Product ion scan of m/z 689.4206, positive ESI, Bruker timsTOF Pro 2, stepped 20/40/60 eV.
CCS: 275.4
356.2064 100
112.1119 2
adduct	[2M+Na]+
formula	C17H27N5O2
rdbe	7
smiles	CC1CCN(CC(=O)NC2CCCN(c3ncc[nH]c3=O)C2)CC1
name	2-(4-methylpiperidin-1-yl)-N-[1-(3-oxo-3,4-dihydropyrazin-2-yl)piperidin-3-yl]acetamide
